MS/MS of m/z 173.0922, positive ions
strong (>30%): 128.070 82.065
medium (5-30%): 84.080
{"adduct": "[M+H-H2O]+", "neutral_mass": "190.0954", "formula": "C7H14N2O4", "fragments": "128.070 C6H10NO2+; 84.080 C5H10N+; 82.065 C5H8N+", "np_class": "Amino acids and Peptides; Small peptides; Aminoacids", "name": "2,6-Diaminopimelic acid", "smiles": "NC(CCCC(N)C(=O)O)C(=O)O", "instrument": "Orbitrap ID-X", "collision_energy": "NCE 30"}
